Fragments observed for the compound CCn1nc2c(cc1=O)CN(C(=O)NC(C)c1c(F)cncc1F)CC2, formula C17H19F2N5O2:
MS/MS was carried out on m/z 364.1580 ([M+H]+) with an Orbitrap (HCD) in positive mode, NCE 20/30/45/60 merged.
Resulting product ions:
116.0306; 0.28 (C5H4F2N+) / 140.0506; 0.21 / 150.0662; 1.00 (C7H8N3O+) / 152.0818; 0.15 (C7H10N3O+) / 178.0975; 0.88 (C9H12N3O+) / 180.1131; 0.13 (C9H14N3O+) / 205.1085; 0.13 (C10H13N4O+) / 364.1571; 0.54 (C17H20F2N5O2+)
